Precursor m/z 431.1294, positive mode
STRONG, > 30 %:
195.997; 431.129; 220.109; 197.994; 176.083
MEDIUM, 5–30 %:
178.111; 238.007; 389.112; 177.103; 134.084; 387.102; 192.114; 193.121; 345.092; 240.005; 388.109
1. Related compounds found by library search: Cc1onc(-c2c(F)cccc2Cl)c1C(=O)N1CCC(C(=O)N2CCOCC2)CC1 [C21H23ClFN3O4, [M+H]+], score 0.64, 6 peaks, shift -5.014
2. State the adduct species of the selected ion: [M+H]+
3. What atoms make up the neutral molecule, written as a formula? C21H20ClFN4O3
4. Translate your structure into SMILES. Cc1onc(-c2c(F)cccc2Cl)c1C(=O)NCc1ccnc(N2CCOCC2)c1
5. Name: 3-(2-chloro-6-fluorophenyl)-5-methyl-N-{[2-(morpholin-4-yl)pyridin-4-yl]methyl}-1,2-oxazole-4-carboxamide
6. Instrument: Bruker timsTOF Pro 2
7. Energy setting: 40 eV
8. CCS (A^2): 199.9
